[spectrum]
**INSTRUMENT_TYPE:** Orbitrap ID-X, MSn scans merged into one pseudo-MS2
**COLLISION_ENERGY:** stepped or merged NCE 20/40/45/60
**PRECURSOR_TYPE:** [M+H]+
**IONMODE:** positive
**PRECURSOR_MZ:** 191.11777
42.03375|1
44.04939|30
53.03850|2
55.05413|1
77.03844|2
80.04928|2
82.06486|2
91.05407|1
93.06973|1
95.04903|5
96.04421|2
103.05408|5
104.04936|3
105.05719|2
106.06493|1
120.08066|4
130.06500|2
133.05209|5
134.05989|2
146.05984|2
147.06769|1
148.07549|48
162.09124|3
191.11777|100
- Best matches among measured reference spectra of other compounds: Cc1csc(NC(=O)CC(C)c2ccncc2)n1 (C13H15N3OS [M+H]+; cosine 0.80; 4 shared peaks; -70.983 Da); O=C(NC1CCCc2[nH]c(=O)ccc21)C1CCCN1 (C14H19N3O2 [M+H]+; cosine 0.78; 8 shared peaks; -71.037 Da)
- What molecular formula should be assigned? C11H14N2O
- Which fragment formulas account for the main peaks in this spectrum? 148.07549 C9H10NO+; 133.05209 C8H7NO+; 120.08066 C8H10N+; 44.04939 C2H6N+
- Identify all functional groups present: secondary amine, pyridine, piperidine
- Name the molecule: Cytisine
- Putative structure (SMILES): O=c1cccc2n1CC1CNCC2C1
